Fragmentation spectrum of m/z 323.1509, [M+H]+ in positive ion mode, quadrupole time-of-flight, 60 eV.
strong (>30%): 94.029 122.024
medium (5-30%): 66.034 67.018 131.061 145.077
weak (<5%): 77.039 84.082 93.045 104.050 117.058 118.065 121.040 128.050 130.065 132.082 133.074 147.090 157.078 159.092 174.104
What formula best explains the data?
C18H18N4O2
Which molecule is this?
2-[4-(2-hydroxypyridine-3-carbonyl)-1,4-diazepan-1-yl]benzonitrile
Assigned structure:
N#Cc1ccccc1N1CCCN(C(=O)c2cccnc2O)CC1
